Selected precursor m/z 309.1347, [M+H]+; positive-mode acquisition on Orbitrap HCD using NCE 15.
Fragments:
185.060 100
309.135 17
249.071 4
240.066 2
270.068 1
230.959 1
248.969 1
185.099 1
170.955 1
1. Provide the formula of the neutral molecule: C17H16N4O2
2. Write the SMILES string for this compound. COc1cc2ccccc2cc1C(=O)N1CC(n2nccn2)C1
